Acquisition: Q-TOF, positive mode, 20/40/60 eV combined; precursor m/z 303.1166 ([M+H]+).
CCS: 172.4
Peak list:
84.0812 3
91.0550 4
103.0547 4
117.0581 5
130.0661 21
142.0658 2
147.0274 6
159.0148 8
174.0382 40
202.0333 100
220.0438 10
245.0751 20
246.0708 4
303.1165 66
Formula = C16H18N2O2S
Smiles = Cc1ccc(-c2nc(C(=O)N3CCOC(C)C3)cs2)cc1
